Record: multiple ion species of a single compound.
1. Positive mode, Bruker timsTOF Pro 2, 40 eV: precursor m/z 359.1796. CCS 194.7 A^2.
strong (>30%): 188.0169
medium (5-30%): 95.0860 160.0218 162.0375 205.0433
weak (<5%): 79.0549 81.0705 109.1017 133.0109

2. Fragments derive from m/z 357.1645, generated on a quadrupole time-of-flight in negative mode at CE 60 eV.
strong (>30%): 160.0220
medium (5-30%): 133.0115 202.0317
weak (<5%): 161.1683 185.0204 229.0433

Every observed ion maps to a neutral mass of 358.1723 from 359.1796 as [M+H]+, 358.1718 from 357.1645 as [M-H]-.
{"formula": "C20H26N2O2S", "fragments": "from the [M-H]- precursor, 229.0433 C12H9N2OS-; 202.0317 C11H8NOS-; 160.0220 C9H6NS-", "smiles": "CCC(CC)C1CC(NC(=O)c2ccc(-c3cscn3)cc2)CCO1"}
